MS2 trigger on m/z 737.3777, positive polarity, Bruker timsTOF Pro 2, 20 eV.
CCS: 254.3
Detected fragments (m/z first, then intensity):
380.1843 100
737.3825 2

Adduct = [2M+Na]+
Formula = C21H27NO4
